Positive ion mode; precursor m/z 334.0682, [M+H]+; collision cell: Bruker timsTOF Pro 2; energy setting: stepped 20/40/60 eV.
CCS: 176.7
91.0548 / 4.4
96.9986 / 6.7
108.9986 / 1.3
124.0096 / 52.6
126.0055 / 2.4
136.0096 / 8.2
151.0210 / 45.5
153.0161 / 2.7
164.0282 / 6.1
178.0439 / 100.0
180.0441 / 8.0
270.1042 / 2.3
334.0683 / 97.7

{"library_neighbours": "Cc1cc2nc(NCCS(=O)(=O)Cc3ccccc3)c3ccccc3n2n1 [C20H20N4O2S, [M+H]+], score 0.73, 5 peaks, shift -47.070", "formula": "C15H15N3O2S2", "fragments": "178.0439 C8H8N3S+; 151.0210 C8H7OS+; 136.0096 C6H4N2S+", "smiles": "O=S(=O)(CCNc1ncnc2sccc12)Cc1ccccc1"}
